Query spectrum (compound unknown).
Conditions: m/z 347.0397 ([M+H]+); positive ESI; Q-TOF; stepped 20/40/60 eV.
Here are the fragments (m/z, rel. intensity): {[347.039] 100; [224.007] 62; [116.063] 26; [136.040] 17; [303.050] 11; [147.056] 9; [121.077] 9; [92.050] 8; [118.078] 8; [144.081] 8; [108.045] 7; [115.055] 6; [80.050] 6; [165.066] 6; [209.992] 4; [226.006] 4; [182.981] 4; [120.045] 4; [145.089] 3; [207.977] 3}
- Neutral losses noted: CO2 (carbon dioxide) to 303.050
- Which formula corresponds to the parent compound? C16H15BrN2O2
- Enter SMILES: O=C(O)c1cccnc1CN1CCc2c(Br)cccc2C1
- Structure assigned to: 2-[(5-bromo-1,2,3,4-tetrahydroisoquinolin-2-yl)methyl]pyridine-3-carboxylic acid
